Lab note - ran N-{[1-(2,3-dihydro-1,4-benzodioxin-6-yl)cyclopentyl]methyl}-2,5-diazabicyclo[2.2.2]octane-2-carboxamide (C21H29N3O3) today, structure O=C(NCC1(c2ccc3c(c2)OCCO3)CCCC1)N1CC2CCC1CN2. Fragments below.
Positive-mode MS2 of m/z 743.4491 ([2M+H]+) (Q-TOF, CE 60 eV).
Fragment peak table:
strong (>30%): 372.2295 [C21H30N3O3+] 139.0873 [C7H11N2O+] 113.1081 [C6H13N2+]
medium (5-30%): 260.1278 [C15H18NO3+] 250.1560 233.1287 [C13H17N2O2+] 217.1224 [C14H17O2+] 156.1135 [C7H14N3O+] 149.0608 [C9H9O2+]
weak (<5%): 236.1753 [C13H22N3O+] 123.0803
